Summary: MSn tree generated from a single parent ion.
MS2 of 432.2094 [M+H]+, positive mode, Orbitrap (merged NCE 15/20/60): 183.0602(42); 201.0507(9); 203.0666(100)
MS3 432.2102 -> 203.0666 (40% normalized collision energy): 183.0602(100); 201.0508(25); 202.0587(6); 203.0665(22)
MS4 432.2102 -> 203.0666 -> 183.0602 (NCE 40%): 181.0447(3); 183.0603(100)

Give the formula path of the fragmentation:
C23H28F2N3O3+ -(C10H19N3O3)-> C13H9F2+ -(FH)-> C13H8F+
{"formula": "C23H27F2N3O3", "smiles": "CC(C)C(NC(=O)N1CCN(C(c2ccc(F)cc2)c2ccc(F)cc2)CC1)C(=O)O"}
